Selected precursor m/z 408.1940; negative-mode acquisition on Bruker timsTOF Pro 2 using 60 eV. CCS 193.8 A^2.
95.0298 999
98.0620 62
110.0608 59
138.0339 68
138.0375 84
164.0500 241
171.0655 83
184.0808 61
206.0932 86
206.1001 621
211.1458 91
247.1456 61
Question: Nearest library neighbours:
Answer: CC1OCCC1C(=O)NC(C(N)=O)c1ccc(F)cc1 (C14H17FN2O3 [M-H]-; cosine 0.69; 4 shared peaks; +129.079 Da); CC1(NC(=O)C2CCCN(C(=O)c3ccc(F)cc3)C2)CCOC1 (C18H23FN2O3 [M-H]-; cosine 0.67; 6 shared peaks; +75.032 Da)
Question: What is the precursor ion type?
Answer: [M+HCOO]-
Question: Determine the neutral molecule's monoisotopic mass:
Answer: 363.1958
Question: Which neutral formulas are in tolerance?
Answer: C19H26FN3O3 (-0.1 ppm), C16H31Cl2N5 (+0.4 ppm), C9H24F3N9O3 (+1.0 ppm), C17H31FNO4P (-4.6 ppm), C15H30FN5S2 (+8.6 ppm); 41 CHNOPSFCl formulas within 10 ppm
Question: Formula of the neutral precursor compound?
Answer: C19H26FN3O3
Question: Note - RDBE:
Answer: 8
Question: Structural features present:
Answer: amide; tertiary amine; benzene ring; piperidine; morpholine; aryl fluoride
Question: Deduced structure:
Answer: O=C(NCCN1CCOCC1)C1CCCN(C(=O)c2ccc(F)cc2)C1
